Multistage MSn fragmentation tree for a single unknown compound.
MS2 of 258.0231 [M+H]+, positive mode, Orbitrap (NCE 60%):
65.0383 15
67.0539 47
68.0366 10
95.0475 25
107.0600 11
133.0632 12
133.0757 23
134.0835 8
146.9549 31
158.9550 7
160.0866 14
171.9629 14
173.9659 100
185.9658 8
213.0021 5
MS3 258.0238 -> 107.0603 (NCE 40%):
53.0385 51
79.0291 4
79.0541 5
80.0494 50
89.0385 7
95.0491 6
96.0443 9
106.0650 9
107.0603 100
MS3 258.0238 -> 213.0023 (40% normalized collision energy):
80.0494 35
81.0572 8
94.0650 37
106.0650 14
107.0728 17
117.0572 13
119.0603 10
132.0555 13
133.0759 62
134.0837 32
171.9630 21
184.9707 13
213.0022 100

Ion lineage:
C9H13BrN3O+ -(CH3NO)-> C8H10BrN2+
Write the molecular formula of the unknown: C9H12BrN3O. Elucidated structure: n1cnc(NCC2(O)CCC2)c(Br)c1.
